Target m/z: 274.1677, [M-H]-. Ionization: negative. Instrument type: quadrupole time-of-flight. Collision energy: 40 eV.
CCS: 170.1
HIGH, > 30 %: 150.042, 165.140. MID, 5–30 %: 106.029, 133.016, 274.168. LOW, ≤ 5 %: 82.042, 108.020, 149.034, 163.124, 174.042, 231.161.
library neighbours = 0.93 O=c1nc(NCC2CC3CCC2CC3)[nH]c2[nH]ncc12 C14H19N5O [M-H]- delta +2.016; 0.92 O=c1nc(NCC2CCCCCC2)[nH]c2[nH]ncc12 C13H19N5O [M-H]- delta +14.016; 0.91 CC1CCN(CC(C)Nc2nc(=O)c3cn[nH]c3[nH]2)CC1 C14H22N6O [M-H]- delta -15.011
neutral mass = 275.1746
formula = C14H21N5O
precursor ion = C14H20N5O-
smiles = n1c(NC2CCCC2C(C)(C)C)[nH]c2[nH]ncc2c1=O
